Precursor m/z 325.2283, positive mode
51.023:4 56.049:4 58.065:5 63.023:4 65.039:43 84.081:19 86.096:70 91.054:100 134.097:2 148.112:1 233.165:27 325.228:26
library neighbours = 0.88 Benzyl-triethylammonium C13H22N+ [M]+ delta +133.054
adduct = [M]+
formula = C21H29N2O+
fragments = 233.165 C14H21N2O+; 91.054 C7H7+; 86.096 C5H12N+; 84.081 C5H10N+
class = Organic acids and derivatives > Carboxylic acids and derivatives > Amino acids, peptides, and analogues
name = Denatonium
smiles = CC[N+](CC)(CC(=O)Nc1c(C)cccc1C)Cc1ccccc1
instrument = Orbitrap ID-X, MSn scans merged into one pseudo-MS2
collision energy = stepped or merged NCE 20/30/40/60
